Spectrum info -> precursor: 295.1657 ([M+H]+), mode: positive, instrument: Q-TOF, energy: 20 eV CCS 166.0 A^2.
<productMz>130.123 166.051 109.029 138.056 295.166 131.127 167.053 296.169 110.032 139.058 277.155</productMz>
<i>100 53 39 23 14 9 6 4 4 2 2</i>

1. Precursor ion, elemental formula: C15H23N2O4+
2. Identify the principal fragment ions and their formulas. 166.051 C8H8NO3+, 138.056 C7H8NO2+, 130.123 C7H16NO+, 109.029 C6H5O2+
3. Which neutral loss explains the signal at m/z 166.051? C7H15NO
4. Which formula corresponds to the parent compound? C15H22N2O4
5. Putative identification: N-ethyl-2-[(2-methylfuran-3-yl)formamido]-N-[(oxolan-3-yl)methyl]acetamide
6. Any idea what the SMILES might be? C(C)N(CC1CCOC1)C(=O)CNC(=O)c1ccoc1C
